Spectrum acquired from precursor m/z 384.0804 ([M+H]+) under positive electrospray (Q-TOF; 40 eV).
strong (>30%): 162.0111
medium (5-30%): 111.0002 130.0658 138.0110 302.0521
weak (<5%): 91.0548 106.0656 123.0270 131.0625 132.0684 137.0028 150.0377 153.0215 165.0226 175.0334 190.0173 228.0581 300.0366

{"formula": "C17H14ClN7S", "smiles": "Cc1ccc(-n2c(SCc3nnn[nH]3)nnc2-c2cccc(Cl)c2)cc1"}
